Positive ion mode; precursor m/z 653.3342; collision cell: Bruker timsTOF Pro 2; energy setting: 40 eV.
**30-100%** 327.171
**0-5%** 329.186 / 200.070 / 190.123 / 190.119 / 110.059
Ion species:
[2M+H]+
What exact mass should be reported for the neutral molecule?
326.1630
What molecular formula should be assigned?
C19H22N2O3
Structure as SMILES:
COc1ccc2c(c1)CC(C)N(C(=O)c1cc(C)nc(O)c1)C2C
